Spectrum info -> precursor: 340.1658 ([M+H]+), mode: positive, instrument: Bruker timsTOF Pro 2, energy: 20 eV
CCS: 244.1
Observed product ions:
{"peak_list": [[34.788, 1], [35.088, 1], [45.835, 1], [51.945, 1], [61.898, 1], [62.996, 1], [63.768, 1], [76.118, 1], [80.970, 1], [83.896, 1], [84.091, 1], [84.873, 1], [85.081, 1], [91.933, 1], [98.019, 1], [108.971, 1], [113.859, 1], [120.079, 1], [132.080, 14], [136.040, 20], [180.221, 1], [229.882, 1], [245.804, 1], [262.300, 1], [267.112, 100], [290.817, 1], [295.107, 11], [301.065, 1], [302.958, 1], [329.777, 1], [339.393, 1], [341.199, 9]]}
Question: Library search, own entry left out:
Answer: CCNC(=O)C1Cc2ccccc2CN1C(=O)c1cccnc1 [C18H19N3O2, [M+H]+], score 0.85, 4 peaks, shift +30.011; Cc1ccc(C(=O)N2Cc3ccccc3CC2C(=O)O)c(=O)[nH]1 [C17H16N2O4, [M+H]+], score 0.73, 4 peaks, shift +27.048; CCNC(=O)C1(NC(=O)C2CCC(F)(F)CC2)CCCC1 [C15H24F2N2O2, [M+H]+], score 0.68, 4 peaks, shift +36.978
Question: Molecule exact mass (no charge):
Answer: 339.1583
Question: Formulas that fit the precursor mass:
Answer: C19H21N3O3 (+0.7 ppm), C9H22FN9O2S (-4.7 ppm), C12H18FN9O2 (+5.2 ppm), C15H27ClFNO4 (-8.1 ppm); 46 CHNOPSFCl formulas within 10 ppm
Question: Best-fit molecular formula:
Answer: C19H21N3O3
Question: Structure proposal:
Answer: CCNC(=O)C1Cc2ccccc2CN1C(=O)c1ccn(C)c(=O)c1
